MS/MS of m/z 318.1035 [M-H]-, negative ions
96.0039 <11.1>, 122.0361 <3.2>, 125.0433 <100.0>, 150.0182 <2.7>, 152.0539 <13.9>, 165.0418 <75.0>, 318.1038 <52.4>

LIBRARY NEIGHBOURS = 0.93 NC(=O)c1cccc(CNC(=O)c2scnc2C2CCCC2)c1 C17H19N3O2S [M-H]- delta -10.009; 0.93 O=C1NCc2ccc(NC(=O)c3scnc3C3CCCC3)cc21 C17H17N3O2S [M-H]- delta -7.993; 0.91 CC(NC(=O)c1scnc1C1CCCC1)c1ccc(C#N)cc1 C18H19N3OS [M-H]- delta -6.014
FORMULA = C14H17N5O2S
FRAGMENTS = 165.0418 C6H5N4O2-, 152.0539 C8H10NS-, 96.0039 C5H4S-
RDBE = 9
SMILES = Cn1cc(C(N)=O)c(NC(=O)c2scnc2C2CCCC2)n1
INSTRUMENT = Bruker timsTOF Pro 2
COLLISION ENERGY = stepped 20/40/60 eV
CCS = 180.3
